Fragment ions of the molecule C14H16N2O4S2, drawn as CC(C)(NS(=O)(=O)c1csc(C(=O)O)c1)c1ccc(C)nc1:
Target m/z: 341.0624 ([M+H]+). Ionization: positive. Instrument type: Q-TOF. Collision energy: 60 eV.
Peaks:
ProductMz: 77.0401 78.0354 91.0553 92.0509 93.0584 94.0661 106.0662 108.0815 118.0661 120.0816 134.0973 135.0931
norm. int.: 3 4 3 6 31 32 10 4 11 16 69 100
ion: [C6H5+] [C5H4N+] - [C6H6N+] [C6H7N+] [C6H8N+] - - [C8H8N+] [C8H10N+] [C9H12N+] [C8H11N2+]
